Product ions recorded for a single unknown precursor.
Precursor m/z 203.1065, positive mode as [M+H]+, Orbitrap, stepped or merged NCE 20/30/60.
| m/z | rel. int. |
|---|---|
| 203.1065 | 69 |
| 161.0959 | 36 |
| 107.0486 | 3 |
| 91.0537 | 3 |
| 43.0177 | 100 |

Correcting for [M+H]+, the parent compound comes out at 203.1065 - 1.0073 = 202.0992 Da.
Within 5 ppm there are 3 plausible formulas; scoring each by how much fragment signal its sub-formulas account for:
C13H14O2 -0.8 ppm, 100%
C8H15ClN4 +3.5 ppm, 25%
C6H14N6S -4.2 ppm, 0%
In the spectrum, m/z 43.0177 is attributed to C2H3O+ from C13H14O2, which C8H15ClN4 cannot reproduce.
Most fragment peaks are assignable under C13H14O2, so it is kept (-0.8 ppm, RDBE 7).
Product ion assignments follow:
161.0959 C11H13O+, loss of C2H2O
107.0486 C7H7O+, loss of C6H8O
43.0177 C2H3O+, loss of C11H12O
Q: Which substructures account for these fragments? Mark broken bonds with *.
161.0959 *c1ccc2c(c1)C=CC(C)(C)O2
Solution: Demethoxyencecalin (C13H14O2), SMILES CC(=O)c1ccc2c(c1)C=CC(C)(C)O2.
Biosynthetic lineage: Terpenoids; Meroterpenoids; Merohemiterpenoids
Has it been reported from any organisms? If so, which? Tithonia diversifolia, Calea triantha, Calea hispida and others
